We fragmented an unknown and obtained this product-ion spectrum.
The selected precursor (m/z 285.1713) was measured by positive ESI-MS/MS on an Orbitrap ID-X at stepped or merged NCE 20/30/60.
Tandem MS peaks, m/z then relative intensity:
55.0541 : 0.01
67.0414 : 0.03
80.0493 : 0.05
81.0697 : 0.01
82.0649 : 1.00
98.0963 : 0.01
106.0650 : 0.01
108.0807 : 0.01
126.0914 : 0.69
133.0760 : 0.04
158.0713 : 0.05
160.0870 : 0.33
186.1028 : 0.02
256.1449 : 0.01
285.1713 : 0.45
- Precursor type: [M+H]+
- What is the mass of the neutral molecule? 284.1637
- The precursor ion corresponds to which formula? C16H21N4O+
- Which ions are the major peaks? 160.0870 C9H10N3+; 158.0713 C9H8N3+; 126.0914 C7H12NO+; 82.0649 C5H8N+; 80.0493 C5H6N+; 67.0414 C4H5N+
- The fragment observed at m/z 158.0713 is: C9H8N3+
- What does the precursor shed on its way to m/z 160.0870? C7H11NO
- Formula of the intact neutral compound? C16H20N4O
- Number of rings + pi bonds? 9
- Which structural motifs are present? amide, secondary amine, benzene ring, pyrrolidine, pyrazole
- Structure, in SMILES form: O=C(CCC1CCNC1)Nc1ccc(-n2cccn2)cc1
